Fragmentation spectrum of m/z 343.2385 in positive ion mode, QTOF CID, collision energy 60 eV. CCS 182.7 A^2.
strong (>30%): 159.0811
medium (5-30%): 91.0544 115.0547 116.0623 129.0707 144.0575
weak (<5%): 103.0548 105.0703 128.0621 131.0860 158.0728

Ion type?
[M+H]+
Exact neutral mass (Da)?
342.2307
Composition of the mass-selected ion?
C21H31N2O2+
Q: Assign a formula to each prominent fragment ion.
159.0811 C11H11O+; 116.0623 C9H8+; 91.0544 C7H7+
Formula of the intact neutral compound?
C21H30N2O2
Unsaturation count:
8
Candidate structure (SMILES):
Cc1cc2cc(CNC3CCN(CC4CCOC4)CC3)oc2cc1C
